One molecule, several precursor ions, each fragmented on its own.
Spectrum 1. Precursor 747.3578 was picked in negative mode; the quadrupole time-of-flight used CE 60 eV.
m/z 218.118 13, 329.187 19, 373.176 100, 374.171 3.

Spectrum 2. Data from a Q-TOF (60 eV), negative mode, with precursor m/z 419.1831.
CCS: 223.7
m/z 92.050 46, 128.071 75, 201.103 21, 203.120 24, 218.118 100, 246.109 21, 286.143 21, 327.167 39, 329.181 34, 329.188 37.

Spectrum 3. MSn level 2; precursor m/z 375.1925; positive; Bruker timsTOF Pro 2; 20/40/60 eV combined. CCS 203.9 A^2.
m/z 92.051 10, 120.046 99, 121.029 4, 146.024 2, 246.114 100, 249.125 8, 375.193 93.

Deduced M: 374.1825 from 747.3578 as [2M-H]-; 374.1849 from 419.1831 as [M+HCOO]-; 374.1852 from 375.1925 as [M+H]+.
{"formula": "C20H26N2O5", "fragments": "from the [2M-H]- precursor, 373.176 C20H25N2O5-; 329.187 C19H25N2O3-; 218.118 C13H16NO2-", "smiles": "CC1CC(C(=O)Nc2ccc(C(=O)N3CCC(C(=O)O)CC3)cc2)CCO1"}
